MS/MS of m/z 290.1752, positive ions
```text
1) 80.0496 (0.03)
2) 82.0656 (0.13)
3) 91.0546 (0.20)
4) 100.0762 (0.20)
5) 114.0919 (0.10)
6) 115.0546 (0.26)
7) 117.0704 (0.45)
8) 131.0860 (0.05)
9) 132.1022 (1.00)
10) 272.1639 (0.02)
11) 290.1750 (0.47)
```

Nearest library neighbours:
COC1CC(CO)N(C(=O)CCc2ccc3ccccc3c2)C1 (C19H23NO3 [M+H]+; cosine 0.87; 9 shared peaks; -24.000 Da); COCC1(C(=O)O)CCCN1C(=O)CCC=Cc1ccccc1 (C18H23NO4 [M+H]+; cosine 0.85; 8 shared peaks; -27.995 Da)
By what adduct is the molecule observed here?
[M+H]+
Top-ranked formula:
C17H23NO3
Precursor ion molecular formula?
C17H24NO3+
Structure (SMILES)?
c1ccc(C=CCCC(=O)N2CC(OC)CC2CO)cc1
MS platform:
Bruker timsTOF Pro 2
Collision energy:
20/40/60 eV combined
CCS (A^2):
244.4
